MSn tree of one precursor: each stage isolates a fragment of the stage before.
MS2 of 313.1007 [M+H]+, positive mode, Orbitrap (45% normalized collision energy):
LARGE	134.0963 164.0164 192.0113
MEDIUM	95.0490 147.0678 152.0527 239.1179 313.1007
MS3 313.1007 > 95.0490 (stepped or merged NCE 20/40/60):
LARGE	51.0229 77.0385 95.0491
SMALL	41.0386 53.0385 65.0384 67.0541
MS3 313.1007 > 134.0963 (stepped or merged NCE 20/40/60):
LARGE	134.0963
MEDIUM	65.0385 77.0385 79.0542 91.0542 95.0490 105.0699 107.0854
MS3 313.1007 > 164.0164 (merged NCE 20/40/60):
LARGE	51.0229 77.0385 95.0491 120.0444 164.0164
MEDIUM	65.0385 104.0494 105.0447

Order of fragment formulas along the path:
C17H17N2O2S+ -(C8H5NO2S)-> C9H12N+
C17H17N2O2S+ -(C9H11NO)-> C8H6NOS+
What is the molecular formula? C17H16N2O2S. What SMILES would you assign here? c12ccccc1oc(SCC(=O)Nc1cc(C)cc(C)c1)n2. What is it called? 2-(1,3-benzoxazol-2-ylsulfanyl)-N-(3,5-dimethylphenyl)acetamide.
